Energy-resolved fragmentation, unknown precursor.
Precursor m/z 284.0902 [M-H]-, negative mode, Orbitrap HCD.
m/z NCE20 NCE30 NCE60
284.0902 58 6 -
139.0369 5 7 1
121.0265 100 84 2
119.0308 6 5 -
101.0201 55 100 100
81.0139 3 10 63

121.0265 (C5H4F3-) dominates at low energy and 101.0201 (C5H3F2-) at high energy.
Question: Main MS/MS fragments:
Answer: 121.0265 C5H4F3-; 101.0201 C5H3F2-
Question: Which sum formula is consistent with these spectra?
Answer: C14H14F3NO2
Question: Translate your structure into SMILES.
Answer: O=C(O)C12CN(Cc3ccccc3)CC1(C(F)(F)F)C2
